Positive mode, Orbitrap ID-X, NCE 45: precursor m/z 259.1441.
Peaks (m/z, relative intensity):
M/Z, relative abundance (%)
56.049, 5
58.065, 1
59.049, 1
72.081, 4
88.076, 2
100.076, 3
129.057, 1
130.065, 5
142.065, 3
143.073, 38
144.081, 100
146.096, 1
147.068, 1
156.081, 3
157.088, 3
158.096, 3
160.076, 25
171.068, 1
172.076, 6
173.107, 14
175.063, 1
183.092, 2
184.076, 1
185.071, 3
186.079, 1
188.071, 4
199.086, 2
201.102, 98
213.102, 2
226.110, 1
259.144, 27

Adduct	[M+H]+
Candidate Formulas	C15H18N2O2 (0.0 ppm), C6H20FN6O2P (-0.4 ppm), C12H22ClF3 (+2.4 ppm), C12H19FN2O3 (-4.4 ppm); 8 CHNOPSFCl formulas within 5 ppm
Formula	C15H18N2O2
Smiles	Cc1cc(C(=O)N(C)C(C)CO)c2ccccc2n1
